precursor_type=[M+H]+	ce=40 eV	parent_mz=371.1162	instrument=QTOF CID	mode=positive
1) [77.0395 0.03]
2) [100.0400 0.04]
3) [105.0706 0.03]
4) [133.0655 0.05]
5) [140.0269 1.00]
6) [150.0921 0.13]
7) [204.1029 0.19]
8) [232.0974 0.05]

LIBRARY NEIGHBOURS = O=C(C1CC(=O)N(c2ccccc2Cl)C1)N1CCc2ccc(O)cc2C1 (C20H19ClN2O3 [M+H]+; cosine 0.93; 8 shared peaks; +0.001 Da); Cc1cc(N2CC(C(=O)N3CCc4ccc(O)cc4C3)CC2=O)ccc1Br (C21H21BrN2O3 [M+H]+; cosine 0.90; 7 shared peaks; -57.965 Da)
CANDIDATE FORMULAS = C20H19ClN2O3 (+1.4 ppm), C10H17ClF6N6 (-4.9 ppm), C11H24ClN6O2PS (-5.0 ppm), C12H20F2N4O5S (-9.0 ppm), C17H20ClF5O (-9.1 ppm); 128 CHNOPSFCl formulas within 10 ppm
FORMULA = C20H19ClN2O3
PRECURSOR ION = C20H20ClN2O3+
DIAGNOSTIC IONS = 77.0395 = phenyl
SMILES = O=C(C1CC(=O)N(c2ccccc2Cl)C1)N1CCc2c(O)cccc2C1
NAME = 1-(2-chlorophenyl)-4-(5-hydroxy-1,2,3,4-tetrahydroisoquinoline-2-carbonyl)pyrrolidin-2-one
